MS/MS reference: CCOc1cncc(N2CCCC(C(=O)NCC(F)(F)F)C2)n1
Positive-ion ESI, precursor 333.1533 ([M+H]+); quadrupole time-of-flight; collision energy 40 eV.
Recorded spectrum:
124.051   13 <C5H6N3O+>; 150.067   13; 150.103   19 <C8H12N3+>; 178.098   100; 206.093   34 <C10H12N3O2+>; 206.129   9 <C11H16N3O+>; 305.122   25 <C12H16F3N4O2+>; 333.153   13 <C14H20F3N4O2+>
